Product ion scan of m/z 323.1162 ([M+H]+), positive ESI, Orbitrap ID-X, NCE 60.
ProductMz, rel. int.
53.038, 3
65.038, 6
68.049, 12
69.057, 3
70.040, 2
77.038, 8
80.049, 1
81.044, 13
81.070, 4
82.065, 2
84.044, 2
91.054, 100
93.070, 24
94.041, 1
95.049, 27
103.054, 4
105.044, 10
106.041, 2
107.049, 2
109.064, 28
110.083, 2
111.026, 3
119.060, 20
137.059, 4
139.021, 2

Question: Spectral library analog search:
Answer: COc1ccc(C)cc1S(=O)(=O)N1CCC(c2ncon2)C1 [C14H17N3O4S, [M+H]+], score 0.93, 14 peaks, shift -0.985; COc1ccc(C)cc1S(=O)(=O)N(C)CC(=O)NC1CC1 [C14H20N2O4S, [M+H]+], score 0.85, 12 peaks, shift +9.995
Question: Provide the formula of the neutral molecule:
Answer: C14H18N4O3S
Question: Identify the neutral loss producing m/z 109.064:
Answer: C7H10N4O2S
Question: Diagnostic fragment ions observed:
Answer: 77.038 = phenyl
Question: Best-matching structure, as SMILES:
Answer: COc1ccc(C)cc1S(=O)(=O)N1CCC(n2ccnn2)C1
